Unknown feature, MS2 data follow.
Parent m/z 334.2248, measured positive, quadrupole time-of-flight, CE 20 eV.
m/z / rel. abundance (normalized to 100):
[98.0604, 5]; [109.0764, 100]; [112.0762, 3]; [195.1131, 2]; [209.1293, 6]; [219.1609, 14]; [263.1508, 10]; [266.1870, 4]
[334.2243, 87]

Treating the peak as [M+H]+ leaves a neutral of 334.2248 - 1.0073 = 333.2175 Da.
Entry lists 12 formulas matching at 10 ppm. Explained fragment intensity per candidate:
C14H28FN5O3 -0.3 ppm, 75%
C15H32N3O3P -1.8 ppm, 75%
C17H27N5O2 +3.1 ppm, 100%
Fragments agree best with C17H27N5O2, which has 7 rings plus double bonds and a +3.1 ppm error.
Fragment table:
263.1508 C13H19N4O2+, loss of pyrrolidine (C4H9N)
219.1609 C12H19N4+, loss of C5H9NO2
209.1293 C11H17N2O2+, loss of C6H11N3
109.0764 C6H9N2+, loss of C11H19N3O2
98.0604 C5H8NO+, loss of C12H20N4O
Substructure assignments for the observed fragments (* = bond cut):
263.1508 *C(=O)N1CCC(C(=O)NCCCn2cccn2)CC1
209.1293 *C(=O)C1CCN(C(=O)N2CCCC2)CC1
109.0764 *CCCn1cccn1
98.0604 *C(=O)N1CCCC1
Formula C17H27N5O2 - structure O=C(NCCCn1cccn1)C1CCN(C(=O)N2CCCC2)CC1.
